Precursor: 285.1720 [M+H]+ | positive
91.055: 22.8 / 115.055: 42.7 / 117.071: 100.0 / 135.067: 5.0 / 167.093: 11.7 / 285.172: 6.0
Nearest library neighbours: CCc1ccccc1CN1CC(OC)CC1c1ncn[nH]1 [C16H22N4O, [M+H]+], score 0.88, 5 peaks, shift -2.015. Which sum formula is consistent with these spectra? C16H20N4O. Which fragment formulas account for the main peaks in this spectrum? 117.071 C9H9+; 115.055 C9H7+; 91.055 C7H7+. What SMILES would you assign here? COC1CC(c2ncn[nH]2)N(CC=Cc2ccccc2)C1. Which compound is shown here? 5-[(2S,4R)-4-methoxy-1-(3-phenylprop-2-en-1-yl)pyrrolidin-2-yl]-1H-1,2,4-triazole. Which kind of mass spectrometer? Bruker timsTOF Pro 2. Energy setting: 20/40/60 eV combined. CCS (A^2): 171.1.
